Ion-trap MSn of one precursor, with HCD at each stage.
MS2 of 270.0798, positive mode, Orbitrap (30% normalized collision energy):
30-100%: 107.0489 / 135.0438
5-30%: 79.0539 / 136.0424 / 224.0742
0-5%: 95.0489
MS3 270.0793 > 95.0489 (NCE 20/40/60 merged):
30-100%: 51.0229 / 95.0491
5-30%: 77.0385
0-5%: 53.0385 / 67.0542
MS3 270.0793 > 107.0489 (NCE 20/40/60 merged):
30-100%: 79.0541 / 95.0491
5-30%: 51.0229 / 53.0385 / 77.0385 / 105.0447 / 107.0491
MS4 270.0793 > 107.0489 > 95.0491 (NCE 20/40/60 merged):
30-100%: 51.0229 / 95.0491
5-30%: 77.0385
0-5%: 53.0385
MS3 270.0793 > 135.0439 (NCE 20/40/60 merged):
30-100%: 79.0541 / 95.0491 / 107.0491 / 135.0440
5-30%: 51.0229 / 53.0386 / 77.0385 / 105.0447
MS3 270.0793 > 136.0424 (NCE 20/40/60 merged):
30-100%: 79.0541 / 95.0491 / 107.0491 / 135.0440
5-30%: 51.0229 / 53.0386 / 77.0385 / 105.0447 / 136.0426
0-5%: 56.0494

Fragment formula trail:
C12H16NO4S+ -(C5H9NO3S)-> C7H7O+ -(C)-> C6H7O+
C12H16NO4S+ -(C4H9NO2S)-> C8H7O2+
C12H16NO4S+ -(C8H6O2)-> C4H10NO2S+
Question: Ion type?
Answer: [M+H]+
Question: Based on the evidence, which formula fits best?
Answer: C12H15NO4S
Question: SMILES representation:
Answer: O=C(O)C(c1ccccc1)N1CCS(=O)(=O)CC1
